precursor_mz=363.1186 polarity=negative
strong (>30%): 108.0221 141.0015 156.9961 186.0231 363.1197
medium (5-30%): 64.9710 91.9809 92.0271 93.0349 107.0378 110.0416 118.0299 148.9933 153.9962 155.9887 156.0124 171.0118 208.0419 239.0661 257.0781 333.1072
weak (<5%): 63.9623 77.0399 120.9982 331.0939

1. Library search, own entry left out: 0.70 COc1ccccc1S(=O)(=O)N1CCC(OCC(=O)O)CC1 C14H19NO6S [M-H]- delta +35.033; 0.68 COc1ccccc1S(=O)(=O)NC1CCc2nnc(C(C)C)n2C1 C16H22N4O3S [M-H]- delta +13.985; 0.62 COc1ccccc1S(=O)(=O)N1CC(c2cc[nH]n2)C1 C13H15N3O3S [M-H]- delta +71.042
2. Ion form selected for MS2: [M-H]-
3. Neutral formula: C18H21FN2O3S
4. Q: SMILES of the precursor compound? COc1ccccc1S(=O)(=O)NCC1CCN(c2ccc(F)cc2)C1
5. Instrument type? Bruker timsTOF Pro 2
6. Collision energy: 40 eV
7. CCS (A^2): 186.7
